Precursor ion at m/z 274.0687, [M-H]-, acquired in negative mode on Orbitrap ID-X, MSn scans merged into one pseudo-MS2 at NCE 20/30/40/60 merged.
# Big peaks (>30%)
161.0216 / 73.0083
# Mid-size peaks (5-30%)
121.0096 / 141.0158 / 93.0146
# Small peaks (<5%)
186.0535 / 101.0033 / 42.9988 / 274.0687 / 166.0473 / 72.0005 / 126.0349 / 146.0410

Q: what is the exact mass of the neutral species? 275.0769
Precursor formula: C12H11F3NO3-
Write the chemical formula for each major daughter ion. 161.0216 C7H4F3O-; 141.0158 C7H3F2O-; 73.0083 C6H-
Assignment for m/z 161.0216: C7H4F3O-
What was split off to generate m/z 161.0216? C5H7NO2
Give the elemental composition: C12H12F3NO3
Q: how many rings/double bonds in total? 6
Functional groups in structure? carboxylic acid, aniline nitrogen, benzene ring, morpholine, trifluoromethyl
Proposed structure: c1(N2CCOCC2)ccc(C(F)(F)F)cc1C(=O)O
